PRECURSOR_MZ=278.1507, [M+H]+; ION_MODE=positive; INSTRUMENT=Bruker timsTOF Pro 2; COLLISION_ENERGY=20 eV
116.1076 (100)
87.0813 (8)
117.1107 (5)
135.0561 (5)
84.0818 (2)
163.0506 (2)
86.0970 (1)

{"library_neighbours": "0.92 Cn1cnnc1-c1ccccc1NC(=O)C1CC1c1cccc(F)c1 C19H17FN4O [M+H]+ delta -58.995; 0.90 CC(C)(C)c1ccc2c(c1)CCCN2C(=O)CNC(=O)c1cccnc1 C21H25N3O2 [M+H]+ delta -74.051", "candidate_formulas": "C14H19N3O3 (+2.8 ppm), C13H24ClNO3 (-3.8 ppm), C9H20ClN7O (+5.9 ppm), C14H22ClF2N (+9.2 ppm); 12 CHNOPSFCl formulas within 10 ppm", "formula": "C14H19N3O3", "precursor_ion": "C14H20N3O3+", "smiles": "CCC(COC)NCc1nc(-c2cccc(O)c2)no1"}
